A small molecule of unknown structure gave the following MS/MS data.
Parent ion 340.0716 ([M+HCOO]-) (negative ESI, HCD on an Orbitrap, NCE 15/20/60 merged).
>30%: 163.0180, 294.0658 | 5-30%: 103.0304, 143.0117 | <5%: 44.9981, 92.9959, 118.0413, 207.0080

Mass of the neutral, [M+HCOO]- basis: 340.0716 - 44.9982 = 295.0734 Da
22 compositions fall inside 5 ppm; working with C14H9F4N3 (+0.5 ppm; RDBE 10).
Key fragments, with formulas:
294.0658 C14H8F4N3-, loss of formic acid from the adduct (CH2O2)
163.0180 C7H3F4-, loss of C8H7N3O2
143.0117 C7H2F3-, loss of C8H8FN3O2
103.0304 C6H3N2-, loss of C9H7F4NO2
Cleaved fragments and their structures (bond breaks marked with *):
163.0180 *c1cc(F)cc(C(F)(F)F)c1
103.0304 *c1ccc(C#N)nc1
So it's N#Cc1ccc(NCc2cc(F)cc(C(F)(F)F)c2)cn1, which fits C14H9F4N3.
